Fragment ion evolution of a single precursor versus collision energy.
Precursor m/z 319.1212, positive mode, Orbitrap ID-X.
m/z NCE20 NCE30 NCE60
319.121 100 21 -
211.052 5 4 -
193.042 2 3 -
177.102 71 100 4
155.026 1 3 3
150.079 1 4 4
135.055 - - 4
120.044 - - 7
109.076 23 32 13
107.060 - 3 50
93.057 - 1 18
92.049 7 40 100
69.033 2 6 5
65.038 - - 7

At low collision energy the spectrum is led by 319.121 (C17H20ClN2O2+); at high energy, 92.049 (C6H6N+) takes over.
Adduct	[M+H]+
Fragments	177.102 C10H13N2O+; 109.076 C6H9N2+; 107.060 C6H7N2+; 93.057 C6H7N+; 92.049 C6H6N+
Formula	C17H19ClN2O2
Name	4-(4-chloro-2-methylphenoxy)-N-(pyridin-3-ylmethyl)butanamide
Smiles	Cc1cc(Cl)ccc1OCCCC(=O)NCc1cccnc1
